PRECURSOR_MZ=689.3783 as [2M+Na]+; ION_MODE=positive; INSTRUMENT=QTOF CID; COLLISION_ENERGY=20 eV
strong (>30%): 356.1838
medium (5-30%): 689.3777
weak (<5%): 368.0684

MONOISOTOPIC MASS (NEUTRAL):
333.1940
Candidate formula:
C19H27NO4
Can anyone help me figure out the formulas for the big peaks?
356.1838 C19H27NNaO4+
